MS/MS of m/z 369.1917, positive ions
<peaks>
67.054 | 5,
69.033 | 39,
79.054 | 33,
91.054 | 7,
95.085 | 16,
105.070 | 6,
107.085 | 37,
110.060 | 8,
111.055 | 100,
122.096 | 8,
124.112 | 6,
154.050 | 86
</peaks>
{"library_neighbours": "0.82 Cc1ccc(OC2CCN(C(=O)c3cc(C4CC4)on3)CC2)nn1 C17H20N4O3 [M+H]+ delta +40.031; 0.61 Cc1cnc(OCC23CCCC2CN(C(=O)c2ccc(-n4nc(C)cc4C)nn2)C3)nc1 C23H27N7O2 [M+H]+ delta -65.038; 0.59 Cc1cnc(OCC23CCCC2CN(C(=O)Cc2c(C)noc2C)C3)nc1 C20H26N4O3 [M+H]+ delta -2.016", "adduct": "[M+H]+", "formula": "C20H24N4O3", "smiles": "Cc1cnc(OCC23CCCC2CN(C(=O)c2cc(C4CC4)on2)C3)nc1", "instrument": "Orbitrap ID-X", "collision_energy": "60% (normalized)"}
